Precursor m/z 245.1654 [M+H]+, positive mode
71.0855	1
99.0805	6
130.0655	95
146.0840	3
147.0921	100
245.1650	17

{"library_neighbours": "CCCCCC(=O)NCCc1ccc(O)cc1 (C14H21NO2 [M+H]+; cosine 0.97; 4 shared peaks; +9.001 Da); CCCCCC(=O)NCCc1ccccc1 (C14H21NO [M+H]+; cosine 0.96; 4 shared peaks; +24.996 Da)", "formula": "C15H20N2O", "fragments": "147.0921 C9H11N2+, 146.0840 C9H10N2+, 130.0655 C9H8N+, 99.0805 C6H11O+", "smiles": "Cc1[nH]c2ccccc2c1NC(=O)CC(C)(C)C", "instrument": "Bruker timsTOF Pro 2", "collision_energy": "20 eV", "ccs": "159.4"}
